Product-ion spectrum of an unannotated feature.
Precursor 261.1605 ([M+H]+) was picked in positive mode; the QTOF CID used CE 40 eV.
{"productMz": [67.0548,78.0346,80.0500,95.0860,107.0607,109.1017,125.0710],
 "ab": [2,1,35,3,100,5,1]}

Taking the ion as [M+H]+, the neutral mass is 261.1605 - 1.0073 = 260.1532 Da.
Elemental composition C15H20N2O2 (+2.9 ppm, RDBE 7), picked from 8 formulas within 10 ppm.
Consistent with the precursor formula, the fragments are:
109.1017 C8H13+, loss of C7H8N2O2
107.0607 C6H7N2+, loss of C9H14O2
95.0860 C7H11+, loss of C8H10N2O2
80.0500 C5H6N+, loss of C10H15NO2
Possible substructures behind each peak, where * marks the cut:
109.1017 *CC1CC2CCC1C2
107.0607 *Cc1cccnc1N*
95.0860 *C1CC2CCC1C2
80.0500 *c1cccnc1*
Best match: O=C(CC1CC2CCC1C2)Nc1ncccc1CO [C15H20N2O2]
